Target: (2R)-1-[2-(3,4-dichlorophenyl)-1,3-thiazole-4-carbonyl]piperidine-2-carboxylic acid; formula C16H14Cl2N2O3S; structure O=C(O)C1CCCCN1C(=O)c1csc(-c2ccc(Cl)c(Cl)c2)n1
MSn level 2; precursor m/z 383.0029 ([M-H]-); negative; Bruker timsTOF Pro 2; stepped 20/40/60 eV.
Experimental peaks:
No.,mass,Abundance,annotation
1,339.013,100,C15H13Cl2N2OS-
2,383.003,52,C16H13Cl2N2O3S-
3,168.049,48,
4,364.992,9,C16H11Cl2N2O2S-
5,311.018,8,C14H13Cl2N2S-
6,214.937,3,
Ion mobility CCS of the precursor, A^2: 193.7
